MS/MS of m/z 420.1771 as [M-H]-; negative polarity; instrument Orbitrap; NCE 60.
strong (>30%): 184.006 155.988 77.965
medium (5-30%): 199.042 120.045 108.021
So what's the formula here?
C21H28FN3O3S
Which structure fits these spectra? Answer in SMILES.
CCCOc1ccc(S(=O)(=O)NCCN2CCN(c3ccc(F)cc3)CC2)cc1
